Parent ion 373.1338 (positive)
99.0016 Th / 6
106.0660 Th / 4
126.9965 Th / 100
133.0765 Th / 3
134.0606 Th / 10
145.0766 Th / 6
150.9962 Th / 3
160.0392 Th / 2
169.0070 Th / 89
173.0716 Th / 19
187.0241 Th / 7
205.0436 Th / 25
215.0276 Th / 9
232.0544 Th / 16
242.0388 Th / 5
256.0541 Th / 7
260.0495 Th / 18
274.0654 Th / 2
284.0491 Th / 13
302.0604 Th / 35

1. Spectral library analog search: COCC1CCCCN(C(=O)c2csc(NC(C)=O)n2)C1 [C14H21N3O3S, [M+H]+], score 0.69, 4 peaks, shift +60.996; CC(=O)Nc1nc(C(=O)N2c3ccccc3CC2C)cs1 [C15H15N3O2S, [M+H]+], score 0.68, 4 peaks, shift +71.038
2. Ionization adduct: [M+H]+
3. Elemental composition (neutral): C18H20N4O3S
4. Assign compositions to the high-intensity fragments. 302.0604 C14H12N3O3S+, 284.0491 C14H10N3O2S+, 260.0495 C12H10N3O2S+, 232.0544 C11H10N3OS+, 173.0716 C10H9N2O+, 169.0070 C6H5N2O2S+, 134.0606 C8H8NO+, 126.9965 C4H3N2OS+
5. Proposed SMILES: CC(=O)Nc1nc(C(=O)Nc2cc(C(=O)NCC3CC3)ccc2C)cs1
6. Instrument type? Bruker timsTOF Pro 2
7. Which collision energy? 40 eV
8. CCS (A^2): 198.8
